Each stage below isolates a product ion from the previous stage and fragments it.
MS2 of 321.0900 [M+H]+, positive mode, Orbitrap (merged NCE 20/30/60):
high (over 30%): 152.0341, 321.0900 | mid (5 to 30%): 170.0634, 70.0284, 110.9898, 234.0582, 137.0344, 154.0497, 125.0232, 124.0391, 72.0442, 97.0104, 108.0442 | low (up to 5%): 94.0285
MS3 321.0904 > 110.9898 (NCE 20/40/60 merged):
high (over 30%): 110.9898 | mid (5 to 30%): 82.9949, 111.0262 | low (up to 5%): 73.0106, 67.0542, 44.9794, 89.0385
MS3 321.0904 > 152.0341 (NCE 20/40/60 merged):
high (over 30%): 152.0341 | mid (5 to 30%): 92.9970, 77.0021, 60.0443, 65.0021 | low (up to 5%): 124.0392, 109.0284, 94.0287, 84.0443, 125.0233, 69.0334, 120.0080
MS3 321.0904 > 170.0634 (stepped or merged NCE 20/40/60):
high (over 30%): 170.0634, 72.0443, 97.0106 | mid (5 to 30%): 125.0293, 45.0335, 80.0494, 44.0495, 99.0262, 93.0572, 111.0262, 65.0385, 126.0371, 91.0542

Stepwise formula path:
C15H17N2O4S+ -(C10H14N2O3)-> C5H3OS+
C15H17N2O4S+ -(C8H11NOS)-> C7H6NO3+
C15H17N2O4S+ -(C7H5NO3)-> C8H12NOS+
formula: C15H16N2O4S
smiles: COc1cc(=O)[nH]cc1C(=O)N1CCOC(c2ccsc2)C1
